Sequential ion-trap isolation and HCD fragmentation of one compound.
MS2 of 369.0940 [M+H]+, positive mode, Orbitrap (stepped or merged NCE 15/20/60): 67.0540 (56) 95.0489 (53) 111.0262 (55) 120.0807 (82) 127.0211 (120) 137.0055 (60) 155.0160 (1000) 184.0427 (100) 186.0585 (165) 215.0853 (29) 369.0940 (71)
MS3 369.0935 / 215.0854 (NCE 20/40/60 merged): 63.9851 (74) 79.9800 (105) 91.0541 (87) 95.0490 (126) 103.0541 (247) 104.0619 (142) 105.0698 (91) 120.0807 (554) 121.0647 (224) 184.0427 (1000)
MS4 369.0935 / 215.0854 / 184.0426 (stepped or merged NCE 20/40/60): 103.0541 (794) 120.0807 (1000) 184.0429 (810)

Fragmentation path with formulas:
C16H21N2O4S2+, minus C7H6O2S gives C9H15N2O2S+, minus CH5N gives C8H10NO2S+
1. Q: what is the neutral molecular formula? C16H20N2O4S2
2. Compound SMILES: Cc1sc(C(=O)O)cc1CN(C)C(C)c1ccc(S(N)(=O)=O)cc1
